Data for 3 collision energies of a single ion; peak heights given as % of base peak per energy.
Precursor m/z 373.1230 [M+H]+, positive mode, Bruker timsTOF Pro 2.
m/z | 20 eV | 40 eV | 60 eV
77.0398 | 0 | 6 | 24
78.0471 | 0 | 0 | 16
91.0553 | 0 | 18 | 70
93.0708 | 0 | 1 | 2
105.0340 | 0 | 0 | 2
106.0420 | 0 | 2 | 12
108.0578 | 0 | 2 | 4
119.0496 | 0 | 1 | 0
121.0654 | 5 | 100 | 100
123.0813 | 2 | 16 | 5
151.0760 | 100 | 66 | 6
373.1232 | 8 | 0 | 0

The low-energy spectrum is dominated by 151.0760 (C9H11O2+), the high-energy spectrum by 121.0654 (C8H9O+).
{"fragments": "151.0760 C9H11O2+, 123.0813 C8H11O+, 121.0654 C8H9O+, 106.0420 C7H6O+, 91.0553 C7H7+, 78.0471 C6H6+, 77.0398 C6H5+", "formula": "C19H20N2O4S", "smiles": "COc1ccc(OC)c(CNS(=O)(=O)c2cccc3cc(C)cnc23)c1", "name": "N-[(2,5-dimethoxyphenyl)methyl]-3-methylquinoline-8-sulfonamide"}
